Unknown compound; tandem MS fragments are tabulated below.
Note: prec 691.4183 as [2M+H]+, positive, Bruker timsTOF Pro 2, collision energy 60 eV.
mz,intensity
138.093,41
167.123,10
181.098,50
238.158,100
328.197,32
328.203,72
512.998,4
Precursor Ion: C38H55N6O6+
Formula: C19H27N3O3
Rdbe: 8
Groups: urea, benzene ring
Name: 3-[1-(3,5-dimethyl-1,2-oxazol-4-yl)propan-2-yl]-1-[2-(3-methylphenoxy)propyl]urea
Smiles: Cc1cccc(OC(C)CNC(=O)NC(C)Cc2c(C)noc2C)c1
